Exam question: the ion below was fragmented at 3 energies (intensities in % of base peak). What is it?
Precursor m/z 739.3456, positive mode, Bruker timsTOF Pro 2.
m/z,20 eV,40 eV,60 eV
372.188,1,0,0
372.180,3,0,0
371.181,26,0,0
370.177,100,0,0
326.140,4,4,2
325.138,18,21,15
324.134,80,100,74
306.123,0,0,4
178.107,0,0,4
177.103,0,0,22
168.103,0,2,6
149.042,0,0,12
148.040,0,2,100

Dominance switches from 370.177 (C20H24N3O4+) to 148.040 (C8H6NO2+) across the collision energy range.
{"adduct": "[2M+H]+", "fragments": "370.177 C20H24N3O4+; 324.134 C18H18N3O3+; 177.103 C10H13N2O+; 148.040 C8H6NO2+", "formula": "C20H23N3O4", "smiles": "CCOC(=O)c1c(C)[nH]c(C(=O)Nc2cccc(N3CCCC3=O)c2)c1C", "name": "ethyl 2,4-dimethyl-5-{[3-(2-oxopyrrolidin-1-yl)phenyl]carbamoyl}-1H-pyrrole-3-carboxylate"}
